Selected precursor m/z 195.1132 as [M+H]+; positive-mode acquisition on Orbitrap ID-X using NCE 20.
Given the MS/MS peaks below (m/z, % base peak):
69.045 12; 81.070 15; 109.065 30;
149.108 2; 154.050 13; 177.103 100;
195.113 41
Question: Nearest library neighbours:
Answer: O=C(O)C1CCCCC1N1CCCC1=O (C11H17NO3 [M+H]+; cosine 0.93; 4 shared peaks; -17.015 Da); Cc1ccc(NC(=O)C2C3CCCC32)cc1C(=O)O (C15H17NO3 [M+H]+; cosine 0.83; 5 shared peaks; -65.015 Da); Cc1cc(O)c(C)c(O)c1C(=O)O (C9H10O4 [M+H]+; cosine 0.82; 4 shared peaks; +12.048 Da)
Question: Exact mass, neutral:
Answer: 194.1055
Question: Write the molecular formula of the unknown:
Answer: C10H14N2O2
Question: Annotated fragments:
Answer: 177.103 C10H13N2O+; 109.065 C7H9O+; 81.070 C6H9+
Question: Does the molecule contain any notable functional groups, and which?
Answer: carboxylic acid; pyrazole
Question: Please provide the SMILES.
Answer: O=C(O)C1CCCCC1n1cccn1
